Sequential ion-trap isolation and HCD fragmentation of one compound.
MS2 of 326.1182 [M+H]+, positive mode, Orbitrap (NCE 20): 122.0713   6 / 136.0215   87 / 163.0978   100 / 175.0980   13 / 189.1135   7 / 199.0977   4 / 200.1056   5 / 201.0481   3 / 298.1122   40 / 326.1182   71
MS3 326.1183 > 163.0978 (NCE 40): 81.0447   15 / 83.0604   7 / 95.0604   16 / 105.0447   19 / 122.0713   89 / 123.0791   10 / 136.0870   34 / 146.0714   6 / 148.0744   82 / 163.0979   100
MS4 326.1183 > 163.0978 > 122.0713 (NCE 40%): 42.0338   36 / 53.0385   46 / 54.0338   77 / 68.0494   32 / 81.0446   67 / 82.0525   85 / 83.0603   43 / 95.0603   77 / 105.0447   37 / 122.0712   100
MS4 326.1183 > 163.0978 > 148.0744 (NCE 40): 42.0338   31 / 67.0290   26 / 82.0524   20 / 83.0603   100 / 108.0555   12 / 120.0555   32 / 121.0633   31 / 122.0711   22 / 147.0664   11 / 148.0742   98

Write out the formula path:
C15H16N7S+ -(C7H5N3S)-> C8H11N4+ -(C2H3N)-> C6H8N3+
C15H16N7S+ -(C7H5N3S)-> C8H11N4+ -(CH3)-> C7H8N4+
{"formula": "C15H15N7S", "smiles": "Cc1cc(NCc2cn(-c3cccs3)nn2)n2nc(C)cc2n1"}
